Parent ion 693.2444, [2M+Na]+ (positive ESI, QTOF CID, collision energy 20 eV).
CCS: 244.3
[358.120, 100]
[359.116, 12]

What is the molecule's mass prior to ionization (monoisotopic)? 335.1281. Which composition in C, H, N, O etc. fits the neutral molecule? C16H18FN3O4. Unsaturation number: 9.
